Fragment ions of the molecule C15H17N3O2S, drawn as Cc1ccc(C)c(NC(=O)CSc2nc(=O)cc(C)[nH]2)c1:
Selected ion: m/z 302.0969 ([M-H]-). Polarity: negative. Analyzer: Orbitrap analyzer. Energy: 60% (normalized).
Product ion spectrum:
228.1142(7), 155.0283(8) [C6H7N2OS-], 145.0769(100), 141.0126(16) [C5H5N2OS-], 109.0405(18) [C5H5N2O-],
107.0249(2) [C5H3N2O-], 57.9753(28) [CNS-], 41.9982(6) [CNO-]
